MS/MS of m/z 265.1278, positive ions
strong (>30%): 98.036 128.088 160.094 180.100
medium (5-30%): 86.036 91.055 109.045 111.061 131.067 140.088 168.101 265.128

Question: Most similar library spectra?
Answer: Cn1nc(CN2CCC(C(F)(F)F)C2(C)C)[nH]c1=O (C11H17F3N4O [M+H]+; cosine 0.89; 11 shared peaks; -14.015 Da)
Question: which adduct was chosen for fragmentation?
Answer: [M+H]+
Question: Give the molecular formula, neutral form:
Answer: C10H15F3N4O
Question: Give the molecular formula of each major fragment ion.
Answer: 180.100 C8H13F3N+, 160.094 C8H12F2N+, 128.088 C7H11FN+, 98.036 C3H4N3O+, 86.036 C2H4N3O+
Question: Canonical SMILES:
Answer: CC1(C)C(C(F)(F)F)CCN1Cc1nc(=O)[nH][nH]1
Question: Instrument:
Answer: Bruker timsTOF Pro 2
Question: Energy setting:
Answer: 40 eV
Question: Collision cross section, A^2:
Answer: 152.6
